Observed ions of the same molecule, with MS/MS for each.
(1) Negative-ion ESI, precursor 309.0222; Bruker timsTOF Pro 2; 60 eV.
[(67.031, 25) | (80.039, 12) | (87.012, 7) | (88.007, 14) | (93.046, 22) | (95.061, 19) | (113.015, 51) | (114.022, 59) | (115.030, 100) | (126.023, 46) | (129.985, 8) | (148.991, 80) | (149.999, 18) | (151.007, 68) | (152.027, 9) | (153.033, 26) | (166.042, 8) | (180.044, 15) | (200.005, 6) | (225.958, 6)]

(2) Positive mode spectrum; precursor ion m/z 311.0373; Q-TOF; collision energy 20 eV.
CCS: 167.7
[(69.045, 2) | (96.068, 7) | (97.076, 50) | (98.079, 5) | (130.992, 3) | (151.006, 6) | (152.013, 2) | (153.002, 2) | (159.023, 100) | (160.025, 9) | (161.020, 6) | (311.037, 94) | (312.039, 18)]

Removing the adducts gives 310.0295 from 309.0222 as [M-H]-; 310.0300 from 311.0373 as [M+H]+.
- Proposed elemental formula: C12H11ClN4O2S
- Determine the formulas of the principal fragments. from the [M-H]- precursor, 115.030 C7H3N2-; 114.022 C7H2N2-; 113.015 C7HN2-; 93.046 C5H5N2-; 67.031 C3H3N2-
- Can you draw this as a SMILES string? c1c(S(=O)(=O)Nc2cc(Cl)ccc2C#N)cnn1CC
